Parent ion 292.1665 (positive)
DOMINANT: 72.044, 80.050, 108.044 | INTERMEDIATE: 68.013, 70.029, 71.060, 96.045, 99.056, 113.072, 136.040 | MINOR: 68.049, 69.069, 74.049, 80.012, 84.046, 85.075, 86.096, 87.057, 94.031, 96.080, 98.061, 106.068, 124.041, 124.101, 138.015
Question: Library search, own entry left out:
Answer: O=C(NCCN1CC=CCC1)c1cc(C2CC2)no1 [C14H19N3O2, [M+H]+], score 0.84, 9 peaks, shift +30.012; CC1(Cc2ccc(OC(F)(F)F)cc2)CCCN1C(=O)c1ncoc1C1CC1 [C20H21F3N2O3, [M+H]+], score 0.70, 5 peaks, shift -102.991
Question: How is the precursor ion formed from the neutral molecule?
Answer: [M+H]+
Question: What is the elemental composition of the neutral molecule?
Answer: C15H21N3O3
Question: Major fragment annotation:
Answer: 108.044 C6H6NO+; 99.056 C4H7N2O+; 80.050 C5H6N+; 72.044 C3H6NO+; 68.013 C3H2NO+
Question: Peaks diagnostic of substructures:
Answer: 86.096 = leucine/isoleucine immonium
Question: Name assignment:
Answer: 4-(3-cyclopropyl-1,2-oxazole-5-carbonyl)-3-(2-methylpropyl)piperazin-2-one
Question: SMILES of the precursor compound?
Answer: N1(C(=O)c2cc(C3CC3)no2)CCNC(=O)C1CC(C)C
Question: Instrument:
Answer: Bruker timsTOF Pro 2
Question: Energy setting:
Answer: 60 eV
Question: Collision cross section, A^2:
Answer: 175.4
